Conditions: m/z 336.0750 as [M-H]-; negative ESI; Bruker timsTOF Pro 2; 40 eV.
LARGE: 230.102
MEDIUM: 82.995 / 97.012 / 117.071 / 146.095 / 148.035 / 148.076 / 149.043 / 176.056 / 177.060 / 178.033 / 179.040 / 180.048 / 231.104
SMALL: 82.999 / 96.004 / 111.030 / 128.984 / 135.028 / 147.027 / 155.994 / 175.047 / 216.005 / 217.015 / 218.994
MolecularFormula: C16H19NO3S2. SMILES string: CC(c1ccc(S(C)=O)cc1)N(C)Cc1csc(C(=O)O)c1.
